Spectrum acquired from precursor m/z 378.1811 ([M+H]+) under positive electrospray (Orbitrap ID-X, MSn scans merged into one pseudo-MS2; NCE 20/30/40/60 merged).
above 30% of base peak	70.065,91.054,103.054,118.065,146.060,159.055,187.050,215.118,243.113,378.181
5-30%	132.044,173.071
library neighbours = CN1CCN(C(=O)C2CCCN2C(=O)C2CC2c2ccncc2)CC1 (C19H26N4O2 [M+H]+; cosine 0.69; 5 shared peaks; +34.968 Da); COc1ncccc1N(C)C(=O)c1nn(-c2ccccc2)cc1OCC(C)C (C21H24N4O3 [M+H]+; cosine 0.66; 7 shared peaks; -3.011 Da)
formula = C22H23N3O3
groups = amide, ketone, benzene ring
smiles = CC(C)Cn1nc(CC(=O)NCC(=O)c2ccccc2)c2ccccc2c1=O
name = EiM08-38448
